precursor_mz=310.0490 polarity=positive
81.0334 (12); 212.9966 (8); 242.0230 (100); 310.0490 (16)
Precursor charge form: [M+H]+. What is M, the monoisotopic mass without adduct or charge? 309.0419. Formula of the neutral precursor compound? C12H11N3O5S. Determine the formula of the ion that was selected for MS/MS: C12H12N3O5S+. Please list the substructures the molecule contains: sulfonamide; furan. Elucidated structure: c1cc(-c2nnc(C)o2)oc1S(=O)(=O)NCc1ccco1. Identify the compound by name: N-[(FURAN-2-YL)METHYL]-5-(5-METHYL-1,3,4-OXADIAZOL-2-YL)FURAN-2-SULFONAMIDE. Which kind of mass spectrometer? Orbitrap ID-X. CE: 15% (normalized).
